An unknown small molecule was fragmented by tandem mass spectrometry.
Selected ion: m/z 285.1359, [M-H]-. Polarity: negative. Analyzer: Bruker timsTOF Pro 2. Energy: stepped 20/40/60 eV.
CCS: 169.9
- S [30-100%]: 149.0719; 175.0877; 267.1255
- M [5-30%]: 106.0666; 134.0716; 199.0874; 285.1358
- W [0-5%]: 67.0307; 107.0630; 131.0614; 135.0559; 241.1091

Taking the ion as [M-H]-, the neutral mass is 285.1359 + 1.0073 = 286.1432 Da.
24 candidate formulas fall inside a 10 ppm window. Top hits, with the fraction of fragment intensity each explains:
C7H20ClFN8O -0.3 ppm, 84%
C15H18N4O2 +0.7 ppm, 98%
C12H19FN4O3 -3.3 ppm, 96%
C10H19ClN8 +3.7 ppm, 79%
C13H23N2O3P -5.1 ppm, 93%
C15H18N4O2 was retained as the molecular formula: +0.7 ppm, RDBE 9, best fragment agreement.
How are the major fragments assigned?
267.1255 C15H15N4O-, loss of water (H2O)
199.0874 C12H11N2O-, loss of C3H6N2O
175.0877 C10H11N2O-, loss of C5H6N2O
149.0719 C8H9N2O-, loss of C7H8N2O
134.0716 C7H8N3-, loss of C8H9NO2
131.0614 C8H7N2-, loss of C7H10N2O2
106.0666 C7H8N-, loss of C8H9N3O2
Fragment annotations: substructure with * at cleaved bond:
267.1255 *C1CC(NC(=O)c2[nH]ccc2C2CC2)C1n1cccn1
199.0874 *C1CC(NC(=O)c2[nH]ccc2C2CC2)C1*
175.0877 *CC(*)NC(=O)c1[nH]ccc1C1CC1
149.0719 *NC(=O)c1[nH]ccc1C1CC1
Top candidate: 3-cyclopropyl-N-[(1S,2R,3R)-3-hydroxy-2-(1H-pyrazol-1-yl)cyclobutyl]-1H-pyrrole-2-carboxamide, C15H18N4O2, SMILES O=C(NC1CC(O)C1n1cccn1)c1[nH]ccc1C1CC1
